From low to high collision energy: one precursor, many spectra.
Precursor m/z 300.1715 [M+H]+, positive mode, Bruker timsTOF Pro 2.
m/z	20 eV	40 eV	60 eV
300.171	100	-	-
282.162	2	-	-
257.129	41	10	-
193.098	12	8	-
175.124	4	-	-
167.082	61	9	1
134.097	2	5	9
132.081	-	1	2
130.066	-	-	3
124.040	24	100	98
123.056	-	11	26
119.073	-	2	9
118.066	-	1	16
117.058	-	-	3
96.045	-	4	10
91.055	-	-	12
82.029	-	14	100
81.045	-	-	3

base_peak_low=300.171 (C17H22N3O2+); base_peak_high=82.029 (C4H4NO+)
Main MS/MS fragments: 257.129 C15H17N2O2+, 193.098 C10H13N2O2+, 167.082 C8H11N2O2+, 124.040 C6H6NO2+, 123.056 C6H7N2O+, 118.066 C8H8N+, 91.055 C7H7+, 82.029 C4H4NO+
Formula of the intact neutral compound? C17H21N3O2
Assigned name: 1-(2,5-dimethyl-1,3-oxazole-4-carbonyl)-4-(3-methylphenyl)piperazine
Annotation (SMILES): Cc1cccc(N2CCN(C(=O)c3nc(C)oc3C)CC2)c1
